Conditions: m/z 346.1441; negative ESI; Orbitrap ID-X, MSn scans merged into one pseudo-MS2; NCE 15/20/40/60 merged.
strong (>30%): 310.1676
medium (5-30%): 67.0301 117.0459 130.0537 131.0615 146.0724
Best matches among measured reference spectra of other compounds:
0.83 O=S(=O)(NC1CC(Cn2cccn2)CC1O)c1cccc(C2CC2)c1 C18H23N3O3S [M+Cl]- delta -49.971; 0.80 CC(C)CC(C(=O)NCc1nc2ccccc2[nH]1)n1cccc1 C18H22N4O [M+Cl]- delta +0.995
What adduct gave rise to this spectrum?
[M+Cl]-
Top-ranked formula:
C17H21N5O
Which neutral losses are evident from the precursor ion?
ClH (hydrogen chloride) to 310.1676
Identify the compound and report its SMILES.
OC1CC(Cn2cccn2)CC1NCc1cccc2cn[nH]c12
